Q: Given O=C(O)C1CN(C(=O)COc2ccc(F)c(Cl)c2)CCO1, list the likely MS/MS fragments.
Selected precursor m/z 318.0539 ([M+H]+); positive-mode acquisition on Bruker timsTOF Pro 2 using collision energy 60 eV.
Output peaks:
strong (>30%): 128.991
medium (5-30%): 86.061 95.030 108.985 131.007 159.001
weak (<5%): 74.015 96.039 98.061 111.000
